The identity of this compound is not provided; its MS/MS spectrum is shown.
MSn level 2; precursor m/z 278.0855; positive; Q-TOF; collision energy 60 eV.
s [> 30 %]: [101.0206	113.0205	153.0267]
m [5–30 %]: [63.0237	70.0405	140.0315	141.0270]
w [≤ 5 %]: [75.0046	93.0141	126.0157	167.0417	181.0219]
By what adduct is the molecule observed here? [M+H]+. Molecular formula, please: C12H9F2N5O. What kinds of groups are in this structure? benzene ring; aryl fluoride. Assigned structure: Fc1ccc(-c2noc(CCn3cncn3)n2)cc1F.
